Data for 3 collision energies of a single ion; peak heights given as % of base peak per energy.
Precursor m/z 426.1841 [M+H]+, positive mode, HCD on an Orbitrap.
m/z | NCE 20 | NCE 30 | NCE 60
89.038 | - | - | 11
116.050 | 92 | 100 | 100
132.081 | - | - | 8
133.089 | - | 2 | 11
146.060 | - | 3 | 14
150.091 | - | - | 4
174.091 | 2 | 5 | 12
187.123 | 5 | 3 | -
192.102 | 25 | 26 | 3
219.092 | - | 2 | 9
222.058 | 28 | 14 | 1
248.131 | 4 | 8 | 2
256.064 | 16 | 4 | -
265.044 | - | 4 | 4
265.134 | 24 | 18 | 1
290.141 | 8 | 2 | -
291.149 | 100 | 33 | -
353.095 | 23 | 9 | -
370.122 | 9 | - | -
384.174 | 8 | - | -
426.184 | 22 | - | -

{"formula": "C23H27N3O3S", "name": "1-acetyl-N-[(4-cyanophenyl)methyl]-N-(2-methylpropyl)-1,2,3,4-tetrahydroquinoline-7-sulfonamide", "smiles": "c1(C#N)ccc(CN(CC(C)C)S(=O)(=O)c2ccc3c(c2)N(C(C)=O)CCC3)cc1"}
